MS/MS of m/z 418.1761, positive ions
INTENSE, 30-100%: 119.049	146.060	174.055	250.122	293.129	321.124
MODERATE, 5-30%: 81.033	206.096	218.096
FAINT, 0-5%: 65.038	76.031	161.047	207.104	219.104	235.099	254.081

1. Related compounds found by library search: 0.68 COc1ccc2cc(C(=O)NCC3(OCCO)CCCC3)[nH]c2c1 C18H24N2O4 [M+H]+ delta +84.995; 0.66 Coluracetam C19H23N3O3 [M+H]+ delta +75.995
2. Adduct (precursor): [M+H]+
3. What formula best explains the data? C24H23N3O4
4. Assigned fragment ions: 321.124 C19H17N2O3+, 293.129 C18H17N2O2+, 174.055 C10H8NO2+, 146.060 C9H8NO+, 81.033 C5H5O+
5. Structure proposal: COc1ccc2cc(C(=O)NC(Cc3ccccc3)C(=O)NCc3ccco3)[nH]c2c1
6. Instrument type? Orbitrap ID-X, MSn scans merged into one pseudo-MS2
7. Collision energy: stepped or merged NCE 15/20/40/60
